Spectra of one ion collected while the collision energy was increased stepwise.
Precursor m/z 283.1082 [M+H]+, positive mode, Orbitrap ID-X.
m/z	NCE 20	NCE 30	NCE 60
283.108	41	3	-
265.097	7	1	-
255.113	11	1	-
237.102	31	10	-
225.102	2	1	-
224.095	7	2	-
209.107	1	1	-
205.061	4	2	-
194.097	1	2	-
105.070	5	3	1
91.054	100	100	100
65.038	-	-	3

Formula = C16H14N2O3
Name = bendazac
Smiles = O=C(O)COc1nn(Cc2ccccc2)c2ccccc12
